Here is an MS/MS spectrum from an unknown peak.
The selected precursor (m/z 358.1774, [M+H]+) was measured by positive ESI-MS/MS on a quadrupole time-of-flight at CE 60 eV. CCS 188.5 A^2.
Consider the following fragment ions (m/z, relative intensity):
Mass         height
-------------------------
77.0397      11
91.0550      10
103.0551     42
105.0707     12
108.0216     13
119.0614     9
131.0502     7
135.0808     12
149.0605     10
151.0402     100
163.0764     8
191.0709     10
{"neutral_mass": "357.1689", "fragments": "191.0709 C11H11O3+; 151.0402 C8H7O3+; 149.0605 C9H9O2+; 135.0808 C9H11O+; 105.0707 C8H9+; 103.0551 C8H7+; 91.0550 C7H7+; 77.0397 C6H5+", "formula": "C19H23N3O4", "smiles": "O(c1ccc(C(=O)N2CC(OC)CC2c2ncc[nH]2)c(OC)c1)C1CC1", "name": "2-[(4R)-1-(4-cyclopropoxy-2-methoxybenzoyl)-4-methoxypyrrolidin-2-yl]-1H-imidazole"}
